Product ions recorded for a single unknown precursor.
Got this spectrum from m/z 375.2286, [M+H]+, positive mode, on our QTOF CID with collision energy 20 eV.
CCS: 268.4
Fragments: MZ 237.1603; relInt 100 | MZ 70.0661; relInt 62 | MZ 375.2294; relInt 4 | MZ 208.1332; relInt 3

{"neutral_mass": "374.2206", "fragments": "237.1603 C13H21N2O2+; 208.1332 C12H18NO2+; 70.0661 C4H8N+", "formula": "C21H30N2O4", "groups": "methoxy, urea, benzene ring, pyrrolidine", "smiles": "COc1ccc(C2CCCN2C(=O)NC2C3CCOC3C2(C)C)c(OC)c1"}
